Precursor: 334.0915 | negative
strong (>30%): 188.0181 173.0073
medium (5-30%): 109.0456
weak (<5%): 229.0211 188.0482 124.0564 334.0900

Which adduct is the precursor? [M-H]-. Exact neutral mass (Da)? 335.0991. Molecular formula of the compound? C17H18FNO3S. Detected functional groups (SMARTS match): alcohol; sulfonamide; benzene ring; aryl fluoride. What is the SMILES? Cc1cc(F)ccc1S(=O)(=O)NCC1(O)Cc2ccccc2C1. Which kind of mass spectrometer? Orbitrap ID-X. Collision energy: NCE 45%.
